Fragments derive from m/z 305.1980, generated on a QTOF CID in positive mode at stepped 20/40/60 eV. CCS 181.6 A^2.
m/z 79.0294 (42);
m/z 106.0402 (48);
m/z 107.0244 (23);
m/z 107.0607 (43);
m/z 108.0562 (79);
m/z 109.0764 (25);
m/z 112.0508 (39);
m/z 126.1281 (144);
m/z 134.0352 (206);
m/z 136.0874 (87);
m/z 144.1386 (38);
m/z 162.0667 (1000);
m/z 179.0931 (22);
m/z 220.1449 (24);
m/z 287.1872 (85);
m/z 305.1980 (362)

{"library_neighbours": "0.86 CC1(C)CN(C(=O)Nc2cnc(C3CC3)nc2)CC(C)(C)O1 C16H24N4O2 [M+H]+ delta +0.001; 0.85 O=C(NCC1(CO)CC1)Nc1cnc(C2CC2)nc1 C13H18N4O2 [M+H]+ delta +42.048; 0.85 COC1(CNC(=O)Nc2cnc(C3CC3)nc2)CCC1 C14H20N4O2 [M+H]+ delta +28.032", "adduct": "[M+H]+", "formula": "C16H24N4O2", "neutral_losses": "H2O (water) to 287.1872", "smiles": "O=C(NCC1(O)CCCCCC1)Nc1cnc(C2CC2)nc1", "name": "3-(2-cyclopropylpyrimidin-5-yl)-1-[(1-hydroxycycloheptyl)methyl]urea"}
